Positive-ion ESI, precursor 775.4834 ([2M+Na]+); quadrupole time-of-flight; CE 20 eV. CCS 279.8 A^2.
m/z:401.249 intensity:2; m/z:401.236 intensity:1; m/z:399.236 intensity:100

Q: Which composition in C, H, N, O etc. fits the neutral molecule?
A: C20H32N4O3
Q: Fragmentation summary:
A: 399.236 C20H32N4NaO3+
